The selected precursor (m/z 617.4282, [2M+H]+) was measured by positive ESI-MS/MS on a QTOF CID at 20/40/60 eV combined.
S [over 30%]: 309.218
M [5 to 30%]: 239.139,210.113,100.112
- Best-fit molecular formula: C17H28N2O3
- Proposed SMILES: C1C(O)CC2CCC1N2C(=O)C1CC(=O)N(C(CC)CC)C1
